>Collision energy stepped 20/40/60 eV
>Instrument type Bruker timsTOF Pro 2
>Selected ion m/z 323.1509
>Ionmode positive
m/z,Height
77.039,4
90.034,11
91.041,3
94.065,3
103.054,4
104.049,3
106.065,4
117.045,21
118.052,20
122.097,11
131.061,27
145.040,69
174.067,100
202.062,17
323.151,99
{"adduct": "[M+H]+", "formula": "C18H18N4O2", "smiles": "CCc1ccccc1NC(=O)CNC(=O)c1ccc2[nH]ncc2c1"}
